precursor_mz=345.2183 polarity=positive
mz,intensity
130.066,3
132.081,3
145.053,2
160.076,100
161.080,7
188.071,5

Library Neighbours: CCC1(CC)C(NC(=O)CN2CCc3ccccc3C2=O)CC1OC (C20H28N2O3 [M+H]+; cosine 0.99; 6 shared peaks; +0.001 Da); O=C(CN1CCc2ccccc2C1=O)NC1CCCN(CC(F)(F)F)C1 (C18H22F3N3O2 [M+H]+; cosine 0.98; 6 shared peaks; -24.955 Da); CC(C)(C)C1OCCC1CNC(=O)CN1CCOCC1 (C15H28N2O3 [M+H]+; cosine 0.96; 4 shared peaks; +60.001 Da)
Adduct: [M+H]+
Formula: C20H28N2O3
Fragments: 188.071 C11H10NO2+; 160.076 C10H10NO+; 132.081 C9H10N+
Name: 2-(1-oxo-1,2,3,4-tetrahydroisoquinolin-2-yl)-N-{[2-(propan-2-yl)oxan-3-yl]methyl}acetamide
Smiles: CC(C)C1OCCCC1CNC(=O)CN1CCc2ccccc2C1=O
Instrument: Bruker timsTOF Pro 2
Collision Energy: 40 eV
Ccs: 186.8
